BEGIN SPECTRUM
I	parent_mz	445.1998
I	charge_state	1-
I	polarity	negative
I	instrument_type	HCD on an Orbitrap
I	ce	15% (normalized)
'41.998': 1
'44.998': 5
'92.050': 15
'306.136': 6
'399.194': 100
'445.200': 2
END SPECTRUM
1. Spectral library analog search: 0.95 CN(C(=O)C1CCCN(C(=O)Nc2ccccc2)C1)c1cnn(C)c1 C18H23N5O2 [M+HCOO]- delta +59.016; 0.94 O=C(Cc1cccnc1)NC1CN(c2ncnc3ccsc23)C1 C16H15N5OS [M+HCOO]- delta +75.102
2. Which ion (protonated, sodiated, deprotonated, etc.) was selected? [M+HCOO]-
3. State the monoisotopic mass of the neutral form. 400.2012
4. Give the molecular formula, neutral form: C23H24N6O
5. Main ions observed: 399.194 C23H23N6O-; 306.136 C17H16N5O-; 92.050 C6H6N-
6. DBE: 15
7. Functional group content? urea; benzene ring; pyridine; pyrrolidine; pyrimidine
8. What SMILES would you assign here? C1CC(Nc2nc(-c3cccnc3)nc3c2CCC3)CN1C(=O)Nc1ccccc1
